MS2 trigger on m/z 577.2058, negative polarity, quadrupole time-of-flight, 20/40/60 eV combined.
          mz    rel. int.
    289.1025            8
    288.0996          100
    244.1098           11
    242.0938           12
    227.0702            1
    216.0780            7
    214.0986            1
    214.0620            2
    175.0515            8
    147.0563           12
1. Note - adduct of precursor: [2M-H]-
2. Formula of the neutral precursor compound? C14H15N3O4
3. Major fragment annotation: 288.0996 C14H14N3O4-; 242.0938 C13H12N3O2-; 147.0563 C8H7N2O-
4. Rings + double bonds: 9
5. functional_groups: carboxylic acid; amide; benzene ring; pyrrolidine; imidazole
6. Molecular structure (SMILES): Cn1c(=O)[nH]c2ccc(C(=O)N3CCCC3C(=O)O)cc21
